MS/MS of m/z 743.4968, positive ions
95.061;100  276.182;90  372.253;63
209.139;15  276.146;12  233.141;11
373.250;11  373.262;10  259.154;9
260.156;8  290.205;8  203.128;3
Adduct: [2M+H]+
Formula: C19H29N7O
Fragments: 372.253 C19H30N7O+, 276.182 C14H22N5O+, 259.154 C14H19N4O+, 233.141 C12H17N4O+, 95.061 C5H7N2+
Groups: amide; primary amine; pyrrolidine; pyrazole; pyrimidine
Smiles: Cc1nc(C(=O)N(Cc2cnn(C)c2)C(C)C)nc(N2CCC(N)C2)c1C
Instrument: Bruker timsTOF Pro 2
Collision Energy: 60 eV
Ccs: 268.6
